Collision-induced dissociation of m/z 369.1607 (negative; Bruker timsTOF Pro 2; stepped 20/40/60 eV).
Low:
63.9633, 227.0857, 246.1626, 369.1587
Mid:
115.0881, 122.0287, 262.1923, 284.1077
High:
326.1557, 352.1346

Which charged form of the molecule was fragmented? [M-H]-. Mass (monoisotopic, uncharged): 370.1675. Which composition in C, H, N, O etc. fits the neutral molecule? C16H26N4O4S. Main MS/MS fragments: 352.1346 C16H22N3O4S-; 326.1557 C15H24N3O3S-; 284.1077 C12H18N3O3S-; 122.0287 C3H8NO2S-; 115.0881 C5H11N2O-. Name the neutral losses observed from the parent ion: H3N (ammonia) to 352.1346, CHNO (isocyanic acid) to 326.1557. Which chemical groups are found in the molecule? amide, sulfonamide, urea, benzene ring. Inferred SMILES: CCCC(NC(N)=O)C(=O)NCc1cccc(S(=O)(=O)NC(C)C)c1.
